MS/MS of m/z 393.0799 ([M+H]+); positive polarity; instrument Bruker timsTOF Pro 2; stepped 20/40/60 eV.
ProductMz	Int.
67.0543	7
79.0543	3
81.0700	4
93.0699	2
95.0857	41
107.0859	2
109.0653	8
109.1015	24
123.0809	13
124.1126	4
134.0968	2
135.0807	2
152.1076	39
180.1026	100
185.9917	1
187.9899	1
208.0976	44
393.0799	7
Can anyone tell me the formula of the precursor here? C18H22BrN2O3+. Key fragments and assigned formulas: 208.0976 C11H14NO3+, 180.1026 C10H14NO2+, 152.1076 C9H14NO+, 109.1015 C8H13+, 95.0857 C7H11+. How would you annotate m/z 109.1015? C8H13+. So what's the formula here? C18H21BrN2O3. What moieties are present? amide; imide; benzene ring; aryl bromide. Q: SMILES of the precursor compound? Cc1ccc(NC(=O)CN2C(=O)CC3(CCCCC3)C2=O)cc1Br. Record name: N-(3-bromo-4-methylphenyl)-2-{1,3-dioxo-2-azaspiro[4.5]decan-2-yl}acetamide.
